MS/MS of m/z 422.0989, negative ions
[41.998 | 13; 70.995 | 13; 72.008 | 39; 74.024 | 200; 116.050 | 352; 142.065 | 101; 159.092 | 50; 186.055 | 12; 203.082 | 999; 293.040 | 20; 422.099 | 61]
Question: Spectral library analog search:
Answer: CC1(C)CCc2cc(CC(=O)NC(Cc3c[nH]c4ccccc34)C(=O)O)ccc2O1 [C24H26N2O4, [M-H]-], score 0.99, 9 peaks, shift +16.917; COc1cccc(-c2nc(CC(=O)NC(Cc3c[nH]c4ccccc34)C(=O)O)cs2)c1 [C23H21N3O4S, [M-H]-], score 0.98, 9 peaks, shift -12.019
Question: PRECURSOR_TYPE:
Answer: [M-H]-
Question: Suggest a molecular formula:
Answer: C22H18FN3O3S
Question: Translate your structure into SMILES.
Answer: O=C(Cc1csc(-c2ccc(F)cc2)n1)NC(Cc1c[nH]c2ccccc12)C(=O)O
Question: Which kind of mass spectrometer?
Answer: Orbitrap ID-X
Question: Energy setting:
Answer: stepped or merged NCE 20/30/60
